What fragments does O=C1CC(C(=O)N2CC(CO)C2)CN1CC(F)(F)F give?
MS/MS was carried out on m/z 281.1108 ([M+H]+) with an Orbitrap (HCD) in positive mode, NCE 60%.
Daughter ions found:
# +++ 30-100%
55.0176 [C3H3O+],88.0754 [C4H10NO+],92.0303 [C3H4F2N+],112.0366 [C3H5F3N+]
# ++ 5-30%
41.0385 [C3H5+],42.0337 [C2H4N+],70.0649 [C4H8N+],84.0441 [C4H6NO+],96.0441 [C5H6NO+],110.0209 [C3H3F3N+],142.0860 [C7H12NO2+],146.0409 [C6H6F2NO+]
